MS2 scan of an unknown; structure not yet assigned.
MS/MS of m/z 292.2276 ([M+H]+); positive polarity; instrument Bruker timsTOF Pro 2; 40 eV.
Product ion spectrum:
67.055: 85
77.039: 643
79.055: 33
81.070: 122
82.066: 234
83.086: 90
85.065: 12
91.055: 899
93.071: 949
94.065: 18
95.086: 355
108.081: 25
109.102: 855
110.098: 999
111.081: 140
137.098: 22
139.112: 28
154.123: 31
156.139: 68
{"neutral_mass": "291.2198", "formula": "C18H29NO2", "smiles": "CCOC1CC(NC(=O)CC2CC3CCC2C3)C12CCC2"}
